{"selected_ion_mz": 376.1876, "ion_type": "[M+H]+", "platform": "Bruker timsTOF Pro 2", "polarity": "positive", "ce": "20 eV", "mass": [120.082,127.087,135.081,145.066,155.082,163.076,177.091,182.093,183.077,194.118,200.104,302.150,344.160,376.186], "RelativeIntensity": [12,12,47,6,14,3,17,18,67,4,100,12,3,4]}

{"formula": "C19H25N3O5", "smiles": "CCN1CCN(CC(=O)NC(CC(=O)OC)c2ccc(C)cc2)C(=O)C1=O"}
